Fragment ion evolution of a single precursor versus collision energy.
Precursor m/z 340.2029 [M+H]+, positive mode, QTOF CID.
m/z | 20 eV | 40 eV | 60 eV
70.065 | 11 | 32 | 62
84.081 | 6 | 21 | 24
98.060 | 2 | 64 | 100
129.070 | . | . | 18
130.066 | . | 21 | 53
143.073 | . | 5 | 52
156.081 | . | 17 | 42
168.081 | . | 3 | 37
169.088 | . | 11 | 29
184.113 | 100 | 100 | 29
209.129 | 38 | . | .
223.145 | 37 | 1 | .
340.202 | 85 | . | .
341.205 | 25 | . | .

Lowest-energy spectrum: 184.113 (C13H14N+) on top. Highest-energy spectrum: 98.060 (C5H8NO+) on top.
1. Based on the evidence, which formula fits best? C20H25N3O2
2. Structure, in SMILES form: CC(=O)N1CCC(C(=O)N2CCCCC2c2cc3ccccc3[nH]2)C1
